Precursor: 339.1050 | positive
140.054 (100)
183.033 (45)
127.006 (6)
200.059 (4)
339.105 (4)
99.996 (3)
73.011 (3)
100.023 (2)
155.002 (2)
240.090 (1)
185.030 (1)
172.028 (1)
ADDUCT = [M+H]+
CANDIDATE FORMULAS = C20H16ClFN2 (-2.6 ppm), C15H19ClN4OS (+2.7 ppm), C13H10N10O2 (-3.2 ppm), C17H17ClF2N2O (-6.0 ppm), C10H19ClF4N4S (+6.6 ppm); 88 CHNOPSFCl formulas within 10 ppm
FORMULA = C15H19ClN4OS
SMILES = CCNc1ncc(C(=O)NC(C)(C)c2ncc(C)s2)cc1Cl
INSTRUMENT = Bruker timsTOF Pro 2
COLLISION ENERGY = 20/40/60 eV combined
CCS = 184.4
